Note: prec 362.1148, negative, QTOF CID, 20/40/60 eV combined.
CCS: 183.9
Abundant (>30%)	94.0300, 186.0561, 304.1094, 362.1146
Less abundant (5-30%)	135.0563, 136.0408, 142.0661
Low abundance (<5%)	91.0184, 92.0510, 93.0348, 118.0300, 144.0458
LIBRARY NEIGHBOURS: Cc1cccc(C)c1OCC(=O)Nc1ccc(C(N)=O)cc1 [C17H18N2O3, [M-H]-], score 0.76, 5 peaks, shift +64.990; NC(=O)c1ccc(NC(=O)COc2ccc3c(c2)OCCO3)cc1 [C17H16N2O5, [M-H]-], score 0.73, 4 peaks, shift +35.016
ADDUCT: [M-H]-
CANDIDATE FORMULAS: C20H17N3O4 (+0.5 ppm), C18H14FN7O (-6.4 ppm), C9H18F4N7O2P (+6.9 ppm); 96 CHNOPSFCl formulas within 10 ppm
FORMULA: C20H17N3O4
FRAGMENTS: 186.0561 C11H8NO2-, 136.0408 C7H6NO2-, 94.0300 C5H4NO-
GROUPS: amide, benzene ring, pyridine
SMILES: NC(=O)c1ccc(NC(=O)COc2cccc(Oc3ccccn3)c2)cc1
